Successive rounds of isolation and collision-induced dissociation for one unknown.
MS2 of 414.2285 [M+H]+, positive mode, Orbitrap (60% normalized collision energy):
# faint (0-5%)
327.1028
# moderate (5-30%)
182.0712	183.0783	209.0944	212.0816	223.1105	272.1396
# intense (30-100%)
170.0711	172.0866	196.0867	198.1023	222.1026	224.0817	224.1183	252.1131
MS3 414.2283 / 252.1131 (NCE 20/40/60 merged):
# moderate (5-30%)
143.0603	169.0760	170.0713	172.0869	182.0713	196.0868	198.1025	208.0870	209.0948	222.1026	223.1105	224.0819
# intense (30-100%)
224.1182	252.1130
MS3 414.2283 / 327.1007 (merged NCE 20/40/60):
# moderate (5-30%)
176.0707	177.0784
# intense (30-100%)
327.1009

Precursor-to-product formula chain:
C25H28N5O+, minus C10H14N2 gives C15H14N3O+
FORMULA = C25H27N5O
NAME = 2-[3-(4-PHENYLPIPERAZINE-1-CARBONYL)PHENYL]-3-(PYRROLIDIN-1-YL)PYRAZINE
SMILES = O=C(c1cccc(-c2nccnc2N2CCCC2)c1)N1CCN(c2ccccc2)CC1
